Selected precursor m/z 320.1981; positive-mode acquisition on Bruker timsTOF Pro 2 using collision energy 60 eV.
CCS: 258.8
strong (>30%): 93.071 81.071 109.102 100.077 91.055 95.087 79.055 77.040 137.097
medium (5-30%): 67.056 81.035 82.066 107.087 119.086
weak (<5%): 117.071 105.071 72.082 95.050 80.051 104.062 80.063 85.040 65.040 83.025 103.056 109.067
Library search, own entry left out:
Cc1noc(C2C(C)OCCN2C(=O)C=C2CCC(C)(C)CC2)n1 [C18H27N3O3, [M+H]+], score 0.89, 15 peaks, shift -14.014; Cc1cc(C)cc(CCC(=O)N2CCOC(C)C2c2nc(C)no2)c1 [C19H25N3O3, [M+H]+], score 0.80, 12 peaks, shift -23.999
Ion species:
[M+H]+
Deduce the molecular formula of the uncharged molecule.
C17H25N3O3
Elemental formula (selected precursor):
C17H26N3O3+
Which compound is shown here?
1-[(2R,3S)-2-methyl-3-(3-methyl-1,2,4-oxadiazol-5-yl)morpholin-4-yl]-2-(4-methylcyclohexylidene)ethan-1-one
Which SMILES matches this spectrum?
Cc1noc(C2C(C)OCCN2C(=O)C=C2CCC(C)CC2)n1
